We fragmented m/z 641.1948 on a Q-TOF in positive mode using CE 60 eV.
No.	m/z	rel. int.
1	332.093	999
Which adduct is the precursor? [2M+Na]+. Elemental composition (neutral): C15H19NO4S. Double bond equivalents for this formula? 7.
